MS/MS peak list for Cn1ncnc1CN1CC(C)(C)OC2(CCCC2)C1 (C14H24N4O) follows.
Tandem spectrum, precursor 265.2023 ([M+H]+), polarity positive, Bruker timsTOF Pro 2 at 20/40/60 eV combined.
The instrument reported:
79.055:3|81.070:7|84.056:11|84.081:8|98.097:7|110.097:4|152.144:9|167.130:22|182.155:100|193.145:10|247.193:5|265.204:26
